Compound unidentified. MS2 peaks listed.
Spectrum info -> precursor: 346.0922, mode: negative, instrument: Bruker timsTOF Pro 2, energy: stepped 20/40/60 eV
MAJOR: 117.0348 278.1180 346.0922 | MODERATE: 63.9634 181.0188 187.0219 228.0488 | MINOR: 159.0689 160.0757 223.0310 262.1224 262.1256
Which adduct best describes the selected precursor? [M-H]-. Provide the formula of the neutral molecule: C18H18FNO3S. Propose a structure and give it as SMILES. Cc1ccc(CS(=O)(=O)NC(C)c2cc3ccccc3o2)c(F)c1.
